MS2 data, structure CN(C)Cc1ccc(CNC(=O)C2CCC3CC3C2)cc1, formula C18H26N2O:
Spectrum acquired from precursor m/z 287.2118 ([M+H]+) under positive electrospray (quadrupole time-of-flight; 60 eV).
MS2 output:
TALL (> 30 %): m/z 95.086 [C7H11+],93.070 [C7H9+],91.054 [C7H7+],77.039 [C6H5+],67.054 [C5H7+]
MEDIUM (5–30 %): m/z 120.081 [C8H10N+],103.055 [C8H7+],79.054 [C6H7+],65.039 [C5H5+]
SHORT (≤ 5 %): m/z 119.074 [C8H9N+],118.065 [C8H8N+],117.057 [C8H7N+],105.070 [C8H9+],105.057 [C7H7N+]
